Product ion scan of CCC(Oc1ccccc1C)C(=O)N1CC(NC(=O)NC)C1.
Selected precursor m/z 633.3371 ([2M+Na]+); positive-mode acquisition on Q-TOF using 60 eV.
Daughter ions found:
mz,intensity
206.0914,100
121.0378,20
121.0413,16
220.1079,12
328.1625,7
